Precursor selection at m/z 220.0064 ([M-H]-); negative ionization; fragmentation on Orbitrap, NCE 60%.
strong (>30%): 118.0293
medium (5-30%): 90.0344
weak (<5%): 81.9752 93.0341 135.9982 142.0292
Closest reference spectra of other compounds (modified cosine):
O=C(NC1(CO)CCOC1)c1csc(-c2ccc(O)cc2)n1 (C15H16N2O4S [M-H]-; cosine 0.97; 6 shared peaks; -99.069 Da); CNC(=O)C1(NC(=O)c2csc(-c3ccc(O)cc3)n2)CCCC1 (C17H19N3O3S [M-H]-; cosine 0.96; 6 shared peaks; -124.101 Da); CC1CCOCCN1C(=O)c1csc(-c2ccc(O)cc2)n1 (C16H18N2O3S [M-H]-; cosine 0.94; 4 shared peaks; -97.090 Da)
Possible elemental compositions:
C4H10Cl2FN3O2 (+1.2 ppm), C5H7F4NO2S (+1.4 ppm), C8H9F2NS2 (-3.5 ppm), C10H7NO3S (-4.5 ppm); 6 CHNOPSFCl formulas within 5 ppm
Predicted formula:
C10H7NO3S
Ion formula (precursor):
C10H6NO3S-
Tentative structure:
O=C(O)c1csc(-c2ccc(O)cc2)n1
